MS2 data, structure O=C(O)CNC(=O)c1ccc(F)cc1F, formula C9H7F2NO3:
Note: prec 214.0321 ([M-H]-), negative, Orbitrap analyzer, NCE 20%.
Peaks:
95.030 (6), 100.003 (6), 110.041 (5), 113.020 (61), 120.025 (55), 122.040 (7), 123.025 (14), 138.035 (5), 150.035 (100), 157.010 (2), 166.030 (10), 170.041 (12), 194.025 (17), 214.031 (17)
